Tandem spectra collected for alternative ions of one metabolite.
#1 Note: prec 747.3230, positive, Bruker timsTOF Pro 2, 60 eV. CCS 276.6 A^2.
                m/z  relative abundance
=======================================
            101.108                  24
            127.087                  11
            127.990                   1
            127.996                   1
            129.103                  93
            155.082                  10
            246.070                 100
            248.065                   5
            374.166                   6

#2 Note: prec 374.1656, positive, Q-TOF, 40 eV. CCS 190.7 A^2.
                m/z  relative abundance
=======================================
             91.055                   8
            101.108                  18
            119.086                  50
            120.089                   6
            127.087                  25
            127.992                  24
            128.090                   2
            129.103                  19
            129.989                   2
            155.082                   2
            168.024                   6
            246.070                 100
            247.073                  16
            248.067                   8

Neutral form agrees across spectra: 373.1579 from 747.3230 as [2M+H]+, 373.1583 from 374.1656 as [M+H]+.
Question: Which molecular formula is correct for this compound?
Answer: C18H23N5O2S
Question: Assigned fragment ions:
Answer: from the [2M+H]+ precursor, 246.070 C12H12N3OS+; 129.103 C6H13N2O+; 127.087 C6H11N2O+; 101.108 C5H13N2+
Question: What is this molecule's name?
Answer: 4-methyl-3-oxo-N-[5-(2-phenylpropan-2-yl)-1,3,4-thiadiazol-2-yl]-1,4-diazepane-1-carboxamide
Question: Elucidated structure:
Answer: CN1CCCN(C(=O)Nc2nnc(C(C)(C)c3ccccc3)s2)CC1=O
